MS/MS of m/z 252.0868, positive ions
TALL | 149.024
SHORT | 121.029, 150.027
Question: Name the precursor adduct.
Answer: [M+H]+
Question: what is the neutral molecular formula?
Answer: C12H13NO5
Question: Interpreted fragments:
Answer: 149.024 C8H5O3+
Question: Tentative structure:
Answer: COC(=O)C(C)NC(=O)c1ccc2c(c1)OCO2
Question: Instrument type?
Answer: Bruker timsTOF Pro 2
Question: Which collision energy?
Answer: 20 eV
Question: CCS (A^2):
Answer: 151.6
